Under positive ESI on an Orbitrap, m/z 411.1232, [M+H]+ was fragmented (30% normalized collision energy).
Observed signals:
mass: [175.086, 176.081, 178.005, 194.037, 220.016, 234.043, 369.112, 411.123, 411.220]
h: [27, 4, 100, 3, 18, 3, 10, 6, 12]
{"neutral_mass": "410.1146", "candidate_formulas": "C17H12F2N10O (-1.1 ppm), C20H24Cl2N2O3 (-1.2 ppm), C21H19ClN4O3 (+3.3 ppm); 109 CHNOPSFCl formulas within 5 ppm", "formula": "C21H19ClN4O3", "precursor_ion": "C21H20ClN4O3+", "fragments": "369.112 C19H18ClN4O2+; 234.043 C11H9ClN3O+; 220.016 C11H7ClNO2+; 194.037 C10H9ClNO+; 178.005 C9H5ClNO+; 176.081 C9H10N3O+; 175.086 C10H11N2O+", "neutral_losses": "C2H2O (ketene) to 369.112", "rdbe": "14", "smiles": "CC(=O)Nc1cccc(C(C)=NNC(=O)c2c(-c3ccccc3Cl)noc2C)c1", "name": "N-[3-(N-{[3-(2-chlorophenyl)-5-methyl-4-isoxazolyl]carbonyl}ethanehydrazonoyl)phenyl]acetamide"}
